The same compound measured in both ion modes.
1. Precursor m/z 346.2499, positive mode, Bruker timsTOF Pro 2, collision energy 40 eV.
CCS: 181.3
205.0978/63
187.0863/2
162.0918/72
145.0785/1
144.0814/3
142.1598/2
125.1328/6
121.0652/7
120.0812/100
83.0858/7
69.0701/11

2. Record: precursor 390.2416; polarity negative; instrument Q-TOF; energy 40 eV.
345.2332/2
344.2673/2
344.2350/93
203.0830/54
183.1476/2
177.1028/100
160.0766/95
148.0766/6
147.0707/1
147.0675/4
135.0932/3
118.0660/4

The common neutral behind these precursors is 345.2426 from 346.2499 as [M+H]+, 345.2434 from 390.2416 as [M+HCOO]-.
{"formula": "C20H31N3O2", "fragments": "from the [M+H]+ precursor, 205.0978 C11H13N2O2+, 162.0918 C10H12NO+, 120.0812 C8H10N+, 83.0858 C6H11+, 69.0701 C5H9+", "smiles": "CC(=O)Nc1ccc(CCNC(=O)NC2CCC(C)(C)CC2C)cc1"}
